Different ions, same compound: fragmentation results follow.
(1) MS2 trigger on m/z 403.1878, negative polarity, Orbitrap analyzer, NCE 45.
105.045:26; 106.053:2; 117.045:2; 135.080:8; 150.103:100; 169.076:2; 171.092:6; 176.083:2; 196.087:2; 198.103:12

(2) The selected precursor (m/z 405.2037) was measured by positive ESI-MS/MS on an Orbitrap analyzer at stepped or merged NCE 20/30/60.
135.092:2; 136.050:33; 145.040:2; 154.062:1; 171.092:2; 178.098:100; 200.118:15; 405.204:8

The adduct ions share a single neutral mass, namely 404.1951 from 403.1878 as [M-H]-, 404.1964 from 405.2037 as [M+H]+.
1. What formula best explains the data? C22H24N6O2
2. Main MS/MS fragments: from the [M+H]+ precursor, 200.118 C12H14N3+; 178.098 C9H12N3O+; 136.050 C6H6N3O+
3. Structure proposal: C1CN(C(=O)C(=O)Nc2c3c(nn2C)CCCC3)Cc2cnn(-c3ccccc3)c21
